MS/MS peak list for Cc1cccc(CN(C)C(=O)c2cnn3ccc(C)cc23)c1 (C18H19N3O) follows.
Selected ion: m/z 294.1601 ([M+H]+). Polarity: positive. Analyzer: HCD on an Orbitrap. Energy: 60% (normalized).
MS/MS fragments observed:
[79.054,14]
[95.049,12]
[103.054,9]
[104.049,10]
[105.070,97]
[131.060,9]
[149.071,4]
[159.055,100]
